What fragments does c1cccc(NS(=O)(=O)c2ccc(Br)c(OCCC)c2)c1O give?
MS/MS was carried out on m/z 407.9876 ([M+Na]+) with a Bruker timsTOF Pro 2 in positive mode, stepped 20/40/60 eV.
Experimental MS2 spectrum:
407.991	7
278.952	10
278.946	4
236.904	5
135.047	6
130.027	33
109.053	100
108.047	7
Collision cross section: 192.2
